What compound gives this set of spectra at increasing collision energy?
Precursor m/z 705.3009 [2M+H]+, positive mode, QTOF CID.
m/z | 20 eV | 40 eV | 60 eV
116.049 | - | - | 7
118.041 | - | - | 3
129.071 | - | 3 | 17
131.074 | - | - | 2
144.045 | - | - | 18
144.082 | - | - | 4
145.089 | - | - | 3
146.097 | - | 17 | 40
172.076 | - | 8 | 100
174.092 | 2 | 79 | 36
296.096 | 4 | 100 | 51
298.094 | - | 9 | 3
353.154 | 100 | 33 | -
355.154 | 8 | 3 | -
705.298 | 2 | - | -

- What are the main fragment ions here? 296.096 C14H18NO4S+, 174.092 C11H12NO+, 172.076 C11H10NO+, 146.097 C10H12N+, 144.045 C9H6NO+, 129.071 C10H9+
- Neutral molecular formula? C17H24N2O4S
- Identify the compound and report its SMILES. C1(NC(=O)c2ccc(CN(C3CC3)S(=O)(=O)CCOC)cc2)CC1
